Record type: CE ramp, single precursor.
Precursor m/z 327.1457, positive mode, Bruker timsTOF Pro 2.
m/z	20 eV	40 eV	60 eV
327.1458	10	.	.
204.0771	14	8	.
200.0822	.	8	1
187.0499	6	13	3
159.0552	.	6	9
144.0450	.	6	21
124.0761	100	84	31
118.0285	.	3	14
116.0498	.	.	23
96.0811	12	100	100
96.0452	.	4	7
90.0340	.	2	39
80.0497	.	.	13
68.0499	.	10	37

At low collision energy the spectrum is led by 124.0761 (C7H10NO+); at high energy, 96.0811 (C6H10N+) takes over.
1. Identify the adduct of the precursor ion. [M+H]+
2. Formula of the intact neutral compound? C17H18N4O3
3. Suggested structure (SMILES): Cc1nnc(-c2cccc(C(=O)NC3CC(=O)N(C4CC4)C3)c2)o1
